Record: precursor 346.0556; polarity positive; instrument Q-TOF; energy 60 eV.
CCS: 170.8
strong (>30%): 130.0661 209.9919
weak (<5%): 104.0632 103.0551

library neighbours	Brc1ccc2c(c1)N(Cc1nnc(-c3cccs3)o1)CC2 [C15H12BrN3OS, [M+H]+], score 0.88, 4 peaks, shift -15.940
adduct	[M+H]+
formula	C16H16BrN3O
smiles	c12cc(Br)ccc1CCN2CC(=O)NCc1ccccn1
